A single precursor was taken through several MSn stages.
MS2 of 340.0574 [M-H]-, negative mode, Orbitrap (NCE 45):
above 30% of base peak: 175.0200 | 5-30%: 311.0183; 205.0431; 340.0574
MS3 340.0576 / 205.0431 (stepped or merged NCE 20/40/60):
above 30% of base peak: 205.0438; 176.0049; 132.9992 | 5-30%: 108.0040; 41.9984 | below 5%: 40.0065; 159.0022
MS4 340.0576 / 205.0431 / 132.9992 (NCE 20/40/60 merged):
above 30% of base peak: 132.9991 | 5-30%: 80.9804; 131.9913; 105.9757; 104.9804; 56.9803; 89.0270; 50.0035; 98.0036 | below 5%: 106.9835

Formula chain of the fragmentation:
C17H14N3OS2-, minus C7H5NS gives C10H9N2OS-, minus C3H6NO gives C7H3NS-
{"formula": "C17H15N3OS2", "smiles": "c1cncc(-c2csc(NC(=O)c3ccc(SCC)cc3)n2)c1", "name": "4-(ethylthio)-N-(4-(pyridin-3-yl)thiazol-2-yl)benzamide"}
